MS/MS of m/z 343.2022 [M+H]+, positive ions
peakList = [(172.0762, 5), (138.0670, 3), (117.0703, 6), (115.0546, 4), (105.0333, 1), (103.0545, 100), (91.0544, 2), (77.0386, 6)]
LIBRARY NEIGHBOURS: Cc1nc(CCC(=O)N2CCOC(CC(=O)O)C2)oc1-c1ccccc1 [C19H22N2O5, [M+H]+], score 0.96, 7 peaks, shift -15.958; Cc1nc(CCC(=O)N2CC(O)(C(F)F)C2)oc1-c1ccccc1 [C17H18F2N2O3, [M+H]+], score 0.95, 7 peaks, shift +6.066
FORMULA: C20H26N2O3
PRECURSOR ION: C20H27N2O3+
FRAGMENTS: 172.0762 C11H10NO+; 77.0386 C6H5+
DIAGNOSTIC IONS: 77.0386 = phenyl
GROUPS: amide; benzene ring
NAME: N-ethyl-3-(4-methyl-5-phenyl-1,3-oxazol-2-yl)-N-[(oxolan-3-yl)methyl]propanamide
SMILES: CCN(CC1CCOC1)C(=O)CCc1nc(C)c(-c2ccccc2)o1
INSTRUMENT: Bruker timsTOF Pro 2
COLLISION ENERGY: 60 eV
CCS: 189.1
